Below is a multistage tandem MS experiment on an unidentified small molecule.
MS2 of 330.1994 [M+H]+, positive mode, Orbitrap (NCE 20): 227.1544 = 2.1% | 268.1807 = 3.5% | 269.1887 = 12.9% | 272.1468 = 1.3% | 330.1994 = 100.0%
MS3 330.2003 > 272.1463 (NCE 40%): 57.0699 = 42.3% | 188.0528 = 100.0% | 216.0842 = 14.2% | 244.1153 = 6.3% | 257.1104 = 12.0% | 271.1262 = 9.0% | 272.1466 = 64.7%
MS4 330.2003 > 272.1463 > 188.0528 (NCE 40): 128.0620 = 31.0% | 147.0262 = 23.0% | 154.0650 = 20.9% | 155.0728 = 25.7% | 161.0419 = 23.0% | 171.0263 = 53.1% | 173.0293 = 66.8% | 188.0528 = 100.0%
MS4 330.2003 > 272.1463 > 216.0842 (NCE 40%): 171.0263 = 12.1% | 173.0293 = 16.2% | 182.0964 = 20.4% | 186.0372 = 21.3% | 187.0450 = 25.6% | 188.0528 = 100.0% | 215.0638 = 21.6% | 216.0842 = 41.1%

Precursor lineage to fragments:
C19H28N3S+ -(C2H6N2)-> C17H22NS+ -(C4H8)-> C13H14NS+
- Composition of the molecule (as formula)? C19H27N3S
- SMILES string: CCSC1=NC2(CCNCC2)N=C1c1ccc(C(C)(C)C)cc1
